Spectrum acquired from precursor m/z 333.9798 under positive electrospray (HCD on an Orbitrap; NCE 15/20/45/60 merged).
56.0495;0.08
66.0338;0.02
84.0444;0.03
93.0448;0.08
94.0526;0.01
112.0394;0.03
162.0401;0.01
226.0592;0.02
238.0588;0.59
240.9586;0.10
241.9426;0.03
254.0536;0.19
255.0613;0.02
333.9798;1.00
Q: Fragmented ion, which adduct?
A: [M+H]+
Q: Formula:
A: C11H7BrF3N3O
Q: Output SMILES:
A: Oc1cccnc1Nc1ncc(C(F)(F)F)cc1Br
